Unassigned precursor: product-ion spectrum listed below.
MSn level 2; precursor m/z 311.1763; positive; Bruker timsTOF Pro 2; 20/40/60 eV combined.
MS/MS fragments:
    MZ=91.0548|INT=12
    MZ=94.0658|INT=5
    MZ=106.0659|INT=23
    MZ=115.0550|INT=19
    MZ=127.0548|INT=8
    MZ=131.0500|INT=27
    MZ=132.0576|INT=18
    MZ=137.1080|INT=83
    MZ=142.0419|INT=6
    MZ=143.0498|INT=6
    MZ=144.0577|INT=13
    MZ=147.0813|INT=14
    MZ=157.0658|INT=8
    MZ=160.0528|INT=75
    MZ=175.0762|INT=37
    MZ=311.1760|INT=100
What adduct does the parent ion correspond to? [M+H]+. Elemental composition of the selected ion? C19H23N2O2+. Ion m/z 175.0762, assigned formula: C11H11O2+. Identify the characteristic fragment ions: 91.0548 = benzyl/tropylium. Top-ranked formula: C19H22N2O2. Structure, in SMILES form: COc1cccc(C2CC2C(=O)N(C)Cc2cccc(C)n2)c1.
